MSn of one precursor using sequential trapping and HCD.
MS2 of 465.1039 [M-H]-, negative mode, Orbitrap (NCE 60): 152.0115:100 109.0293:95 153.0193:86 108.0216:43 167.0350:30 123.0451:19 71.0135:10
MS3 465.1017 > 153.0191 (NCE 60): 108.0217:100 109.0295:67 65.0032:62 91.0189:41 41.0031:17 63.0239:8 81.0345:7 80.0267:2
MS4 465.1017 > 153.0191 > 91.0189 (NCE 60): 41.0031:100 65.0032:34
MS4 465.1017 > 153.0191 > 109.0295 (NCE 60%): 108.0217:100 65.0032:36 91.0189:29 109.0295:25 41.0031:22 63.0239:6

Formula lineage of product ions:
C21H21O12- -(C14H16O8)-> C7H5O4- -(CH2O3)-> C6H3O-
C21H21O12- -(C14H16O8)-> C7H5O4- -(CO2)-> C6H5O2-
Formula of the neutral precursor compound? C21H22O12
Which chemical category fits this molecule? Tannins / Hydrolyzable tannins
What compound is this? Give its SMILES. COc1cc(C(=O)O)ccc1OC1OC(COC(=O)c2ccc(O)c(O)c2)C(O)C(O)C1O
